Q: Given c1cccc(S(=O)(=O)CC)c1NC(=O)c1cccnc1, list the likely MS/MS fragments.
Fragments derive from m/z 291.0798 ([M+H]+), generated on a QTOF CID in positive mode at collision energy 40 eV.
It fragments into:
Peak  ProductMz  Int.
1  78.0342  714
2  79.0420  581
3  106.0297  712
4  169.0769  219
5  170.0606  37
6  197.0718  1000
7  245.0387  104
